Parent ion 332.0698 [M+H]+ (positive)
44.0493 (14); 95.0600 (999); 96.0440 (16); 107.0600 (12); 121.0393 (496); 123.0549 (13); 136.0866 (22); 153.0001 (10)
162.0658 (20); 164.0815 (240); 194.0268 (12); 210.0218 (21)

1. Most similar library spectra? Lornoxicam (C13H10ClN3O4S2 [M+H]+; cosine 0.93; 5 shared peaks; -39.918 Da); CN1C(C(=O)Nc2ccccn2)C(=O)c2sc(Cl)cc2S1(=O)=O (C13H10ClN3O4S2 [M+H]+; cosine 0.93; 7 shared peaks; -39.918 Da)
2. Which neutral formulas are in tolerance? C15H13N3O4S (-0.5 ppm), C13H7F2N7O2 (-1.2 ppm), C10H16F2NO7P (-2.2 ppm), C9H15ClF5NO4 (+4.7 ppm); 42 CHNOPSFCl formulas within 5 ppm
3. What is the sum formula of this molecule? C15H13N3O4S
4. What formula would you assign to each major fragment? 164.0815 C8H10N3O+; 121.0393 C6H5N2O+; 95.0600 C5H7N2+
5. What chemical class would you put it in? Organoheterocyclic compounds > Benzothiazines
6. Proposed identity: piroxicam
7. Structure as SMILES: CN1C(C(=O)Nc2ccccn2)=C(O)c2ccccc2S1(=O)=O
8. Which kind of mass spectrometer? Orbitrap ID-X
9. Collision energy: NCE 30
